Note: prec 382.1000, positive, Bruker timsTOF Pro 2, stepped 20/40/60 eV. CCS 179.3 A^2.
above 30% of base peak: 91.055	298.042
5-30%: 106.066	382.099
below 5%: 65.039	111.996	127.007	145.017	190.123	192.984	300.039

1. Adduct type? [M+H]+
2. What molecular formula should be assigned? C17H20ClN3O3S
3. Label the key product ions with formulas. 298.042 C12H13ClN3O2S+; 106.066 C7H8N+; 91.055 C7H7+
4. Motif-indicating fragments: 91.055 = benzyl/tropylium
5. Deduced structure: Nc1ncc(Cl)cc1S(=O)(=O)N(Cc1ccccc1)C(CO)C1CC1
6. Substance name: 2-amino-N-benzyl-5-chloro-N-(1-cyclopropyl-2-hydroxyethyl)pyridine-3-sulfonamide
